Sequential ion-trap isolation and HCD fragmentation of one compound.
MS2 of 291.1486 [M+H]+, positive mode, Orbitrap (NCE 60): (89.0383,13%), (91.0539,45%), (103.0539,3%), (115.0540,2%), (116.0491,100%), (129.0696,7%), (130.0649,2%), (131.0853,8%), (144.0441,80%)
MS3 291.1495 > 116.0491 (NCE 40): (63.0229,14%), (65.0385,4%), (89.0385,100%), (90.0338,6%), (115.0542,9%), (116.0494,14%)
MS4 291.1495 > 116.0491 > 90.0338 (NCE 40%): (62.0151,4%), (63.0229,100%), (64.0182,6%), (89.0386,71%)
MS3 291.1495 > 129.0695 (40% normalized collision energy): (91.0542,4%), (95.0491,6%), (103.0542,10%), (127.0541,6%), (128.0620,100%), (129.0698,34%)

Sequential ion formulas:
C19H19N2O+ -(C11H13NO)-> C8H6N+ -(C2H2)-> C6H4N+
C19H19N2O+ -(C9H10N2O)-> C10H9+
FORMULA: C19H18N2O
SMILES: Cc1c(C#N)cccc1C(=O)N1CCC(c2ccccc2)C1
